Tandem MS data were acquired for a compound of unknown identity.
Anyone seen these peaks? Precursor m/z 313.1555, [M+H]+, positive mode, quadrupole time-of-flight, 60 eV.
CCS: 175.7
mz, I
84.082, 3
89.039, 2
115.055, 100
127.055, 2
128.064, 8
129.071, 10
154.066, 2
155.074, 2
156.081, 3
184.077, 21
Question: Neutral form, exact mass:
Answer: 312.1474
Question: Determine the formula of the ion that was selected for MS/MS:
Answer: C18H21N2O3+
Question: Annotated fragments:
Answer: 184.077 C12H10NO+, 156.081 C11H10N+
Question: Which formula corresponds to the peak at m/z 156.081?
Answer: C11H10N+
Question: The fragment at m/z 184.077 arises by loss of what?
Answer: C6H11NO2
Question: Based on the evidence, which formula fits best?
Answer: C18H20N2O3
Question: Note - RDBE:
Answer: 10
Question: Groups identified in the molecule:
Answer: carboxylic acid, amide, benzene ring, pyrrolidine
Question: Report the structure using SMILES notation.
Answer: Cn1c(C(=O)N2CCC(C)(C(=O)O)C2)ccc1-c1ccccc1
Question: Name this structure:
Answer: 3-methyl-1-(1-methyl-5-phenyl-1H-pyrrole-2-carbonyl)pyrrolidine-3-carboxylic acid
